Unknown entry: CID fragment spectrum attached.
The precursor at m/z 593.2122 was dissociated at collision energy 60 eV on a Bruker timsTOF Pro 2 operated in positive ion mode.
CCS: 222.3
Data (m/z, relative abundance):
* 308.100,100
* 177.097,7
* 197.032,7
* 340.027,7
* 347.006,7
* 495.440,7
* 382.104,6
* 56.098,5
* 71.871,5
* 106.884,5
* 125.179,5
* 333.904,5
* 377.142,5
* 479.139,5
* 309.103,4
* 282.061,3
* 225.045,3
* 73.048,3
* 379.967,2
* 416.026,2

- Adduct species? [2M+Na]+
- Give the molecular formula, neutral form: C15H15N3O3
- Output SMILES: Cc1ccn(CC(=O)N(C)Cc2ccco2)c(=O)c1C#N
